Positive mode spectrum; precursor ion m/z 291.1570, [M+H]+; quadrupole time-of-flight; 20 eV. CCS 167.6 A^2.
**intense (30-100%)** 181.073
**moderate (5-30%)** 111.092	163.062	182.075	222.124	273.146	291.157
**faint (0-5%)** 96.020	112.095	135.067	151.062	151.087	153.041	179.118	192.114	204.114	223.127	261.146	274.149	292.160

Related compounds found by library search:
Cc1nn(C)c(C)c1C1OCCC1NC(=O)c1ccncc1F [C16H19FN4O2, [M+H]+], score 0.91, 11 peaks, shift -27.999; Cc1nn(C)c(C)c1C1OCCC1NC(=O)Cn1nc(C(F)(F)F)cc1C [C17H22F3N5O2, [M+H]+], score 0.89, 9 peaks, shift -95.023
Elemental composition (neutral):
C13H18N6O2
Key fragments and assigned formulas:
222.124 C11H16N3O2+, 181.073 C7H9N4O2+, 111.092 C6H11N2+
Degree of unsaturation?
8
Which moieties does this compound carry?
amide, pyrazole
Compound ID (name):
N-[(2R,3S)-2-(1,3,5-trimethyl-1H-pyrazol-4-yl)oxolan-3-yl]-1H-1,2,4-triazole-3-carboxamide
Write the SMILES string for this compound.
Cc1nn(C)c(C)c1C1OCCC1NC(=O)c1nc[nH]n1
